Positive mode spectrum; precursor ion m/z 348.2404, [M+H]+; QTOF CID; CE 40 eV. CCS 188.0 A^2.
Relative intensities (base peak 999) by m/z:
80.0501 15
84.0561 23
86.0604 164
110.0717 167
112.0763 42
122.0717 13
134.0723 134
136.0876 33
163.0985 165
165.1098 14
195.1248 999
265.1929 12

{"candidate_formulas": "C16H34N3O3P (-1.9 ppm), C18H29N5O2 (+2.9 ppm), C17H33NO6 (+6.7 ppm); 13 CHNOPSFCl formulas within 10 ppm", "formula": "C18H29N5O2", "groups": "amide, methoxy, tertiary amine, pyrrolidine", "smiles": "COC1CC(c2nc(C)n[nH]2)N(CC(=O)N(C2CCCC2)C2CC2)C1"}
